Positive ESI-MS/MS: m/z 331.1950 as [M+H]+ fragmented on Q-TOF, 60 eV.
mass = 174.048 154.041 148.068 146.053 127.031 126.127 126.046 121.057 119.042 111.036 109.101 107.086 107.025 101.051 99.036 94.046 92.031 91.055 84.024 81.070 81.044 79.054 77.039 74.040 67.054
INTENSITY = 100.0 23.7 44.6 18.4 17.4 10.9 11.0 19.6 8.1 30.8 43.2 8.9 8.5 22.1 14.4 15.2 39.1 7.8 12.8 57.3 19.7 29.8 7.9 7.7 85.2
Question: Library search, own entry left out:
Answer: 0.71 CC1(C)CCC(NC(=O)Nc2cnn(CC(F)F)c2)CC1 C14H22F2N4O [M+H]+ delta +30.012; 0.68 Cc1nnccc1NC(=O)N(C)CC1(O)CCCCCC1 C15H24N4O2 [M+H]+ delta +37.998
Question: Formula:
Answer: C15H24F2N4O2
Question: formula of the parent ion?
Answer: C15H25F2N4O2+
Question: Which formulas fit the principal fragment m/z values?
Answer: 174.048 C6H6F2N3O+; 81.070 C6H9+; 67.054 C5H7+
Question: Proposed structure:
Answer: COCCC1(CNC(=O)Nc2cnn(CC(F)F)c2)CCCC1
